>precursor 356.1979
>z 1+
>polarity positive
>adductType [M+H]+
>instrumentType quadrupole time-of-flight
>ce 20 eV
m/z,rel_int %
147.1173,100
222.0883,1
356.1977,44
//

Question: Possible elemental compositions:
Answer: C20H25N3O3 (+2.9 ppm), C12H30ClN7OS (-4.2 ppm), C12H29N5O5S (+4.7 ppm); 43 CHNOPSFCl formulas within 10 ppm
Question: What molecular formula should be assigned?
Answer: C20H25N3O3
Question: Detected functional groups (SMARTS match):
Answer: methoxy, carbamate, benzene ring
Question: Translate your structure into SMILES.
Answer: COC(=O)N1CCc2nn(Cc3ccc(C(C)(C)C)cc3)c(=O)cc2C1
